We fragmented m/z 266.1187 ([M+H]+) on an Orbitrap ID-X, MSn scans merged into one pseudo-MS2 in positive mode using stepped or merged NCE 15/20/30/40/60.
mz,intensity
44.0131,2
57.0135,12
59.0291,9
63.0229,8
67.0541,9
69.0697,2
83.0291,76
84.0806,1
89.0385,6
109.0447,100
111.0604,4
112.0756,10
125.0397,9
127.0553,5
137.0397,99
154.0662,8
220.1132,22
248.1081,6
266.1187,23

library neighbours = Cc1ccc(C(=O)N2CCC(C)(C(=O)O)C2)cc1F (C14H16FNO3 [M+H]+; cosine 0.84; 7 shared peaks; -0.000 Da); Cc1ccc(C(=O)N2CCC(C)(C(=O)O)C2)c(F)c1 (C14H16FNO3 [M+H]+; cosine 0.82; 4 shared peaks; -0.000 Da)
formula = C14H16FNO3
precursor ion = C14H17FNO3+
fragments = 220.1132 C13H15FNO+, 137.0397 C8H6FO+, 109.0447 C7H6F+
smiles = Cc1ccc(F)cc1C(=O)NC1CCC(C(=O)O)C1
